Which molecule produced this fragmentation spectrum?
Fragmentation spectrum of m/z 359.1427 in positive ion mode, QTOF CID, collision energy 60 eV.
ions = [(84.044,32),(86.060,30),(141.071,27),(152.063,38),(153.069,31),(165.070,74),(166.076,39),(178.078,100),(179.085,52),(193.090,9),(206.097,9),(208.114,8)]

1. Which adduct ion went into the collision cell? [M+H]+
2. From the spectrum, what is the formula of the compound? C19H22N2O3S
3. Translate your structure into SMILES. c1cccc2c(C3=CCN(S(=O)(=O)N4CCOCC4)CC3)cccc12
